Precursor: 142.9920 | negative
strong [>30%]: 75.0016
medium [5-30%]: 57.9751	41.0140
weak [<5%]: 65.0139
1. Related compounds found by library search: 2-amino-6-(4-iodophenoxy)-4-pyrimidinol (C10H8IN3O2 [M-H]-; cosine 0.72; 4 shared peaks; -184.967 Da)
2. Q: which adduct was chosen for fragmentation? [M-H]-
3. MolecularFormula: C4H4N2O2S
4. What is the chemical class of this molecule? Organoheterocyclic compounds > Diazines
5. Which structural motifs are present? lactam, thiol
6. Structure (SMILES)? O=C1CC(=O)NC(S)=N1
7. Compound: 2-THIOBARBITURIC ACID
8. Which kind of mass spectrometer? Orbitrap ID-X
9. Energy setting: NCE 60%
